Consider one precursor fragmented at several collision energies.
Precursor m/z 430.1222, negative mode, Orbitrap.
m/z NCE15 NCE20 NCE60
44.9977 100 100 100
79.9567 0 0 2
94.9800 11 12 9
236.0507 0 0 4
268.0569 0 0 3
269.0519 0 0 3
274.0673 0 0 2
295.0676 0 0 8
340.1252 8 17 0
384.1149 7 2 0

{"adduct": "[M+HCOO]-", "fragments": "340.1252 C19H16F2N3O-, 44.9977 CHO2-", "formula": "C20H17F2N3O3", "class": "Phenylquinolines", "smiles": "c1cc(F)ccc1-n1cc(C(=O)O)c(=O)c2cc(F)c(N3CCNCC3)cc21", "name": "Sarafloxacin"}
